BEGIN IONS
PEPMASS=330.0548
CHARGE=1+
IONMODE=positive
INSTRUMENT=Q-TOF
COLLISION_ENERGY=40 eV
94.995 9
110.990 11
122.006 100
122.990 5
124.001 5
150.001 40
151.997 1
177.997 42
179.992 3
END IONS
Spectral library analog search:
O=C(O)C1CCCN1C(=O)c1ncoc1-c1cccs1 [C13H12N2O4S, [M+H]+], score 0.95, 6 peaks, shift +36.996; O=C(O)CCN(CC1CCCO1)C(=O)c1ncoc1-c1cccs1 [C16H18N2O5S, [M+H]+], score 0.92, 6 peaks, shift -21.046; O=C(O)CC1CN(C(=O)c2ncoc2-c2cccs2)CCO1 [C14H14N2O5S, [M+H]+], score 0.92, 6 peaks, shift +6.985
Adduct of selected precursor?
[M+H]+
Best-fit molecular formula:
C15H11N3O4S
Main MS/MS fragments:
177.997 C8H4NO2S+, 150.001 C7H4NOS+, 122.006 C6H4NS+
Count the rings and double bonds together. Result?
12
Structural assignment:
Cc1ccc([N+](=O)[O-])cc1NC(=O)c1ncoc1-c1cccs1
